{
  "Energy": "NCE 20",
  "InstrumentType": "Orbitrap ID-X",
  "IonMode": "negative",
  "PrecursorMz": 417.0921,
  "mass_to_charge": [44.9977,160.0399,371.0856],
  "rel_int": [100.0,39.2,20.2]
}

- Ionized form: [M+HCOO]-
- Formulas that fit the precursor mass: C19H17FN2O3S (-1.3 ppm), C12H22F5O3PS (-2.3 ppm), C12H20ClF2N4O3P (+2.5 ppm), C14H20F4N2OS2 (-3.8 ppm); 72 CHNOPSFCl formulas within 5 ppm
- Chemical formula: C19H17FN2O3S
- Which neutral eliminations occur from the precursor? CH2O2 (formic acid from the adduct) to 371.0856
- Suggested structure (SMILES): COc1cccc(CNC(=O)CSc2ncc(-c3ccc(F)cc3)o2)c1
